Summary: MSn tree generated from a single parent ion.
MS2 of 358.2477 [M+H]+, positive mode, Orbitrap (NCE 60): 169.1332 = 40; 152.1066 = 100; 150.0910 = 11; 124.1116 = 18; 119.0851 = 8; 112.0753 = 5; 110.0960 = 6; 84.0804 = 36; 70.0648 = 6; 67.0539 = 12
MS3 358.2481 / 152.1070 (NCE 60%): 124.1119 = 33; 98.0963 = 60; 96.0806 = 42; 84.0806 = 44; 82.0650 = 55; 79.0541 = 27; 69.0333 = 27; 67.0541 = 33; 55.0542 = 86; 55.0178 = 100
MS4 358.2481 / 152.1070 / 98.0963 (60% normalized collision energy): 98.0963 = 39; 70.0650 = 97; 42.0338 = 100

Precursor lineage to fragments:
C21H32N3O2+, minus C12H18N2O gives C9H14NO+, minus C3H2O gives C6H12N+
Q: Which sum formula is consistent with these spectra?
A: C21H31N3O2
Q: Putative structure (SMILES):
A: Cc1cc(C)cc(CC(C)NC(=O)N2CCCCC2C2CNC(=O)C2)c1
Q: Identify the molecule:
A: N-[1-(3,5-dimethylphenyl)propan-2-yl]-2-(5-oxopyrrolidin-3-yl)piperidine-1-carboxamide
